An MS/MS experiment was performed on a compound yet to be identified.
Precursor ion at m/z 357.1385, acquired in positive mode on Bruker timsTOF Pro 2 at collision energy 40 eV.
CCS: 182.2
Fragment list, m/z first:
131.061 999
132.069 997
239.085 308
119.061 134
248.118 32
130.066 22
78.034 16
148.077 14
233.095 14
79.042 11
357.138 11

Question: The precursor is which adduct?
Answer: [M+H]+
Question: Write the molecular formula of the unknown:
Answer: C18H20N4O2S
Question: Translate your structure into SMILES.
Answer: CCNS(=O)(=O)c1ccc2c(c1)N(Cc1cnc3ccccn13)CC2
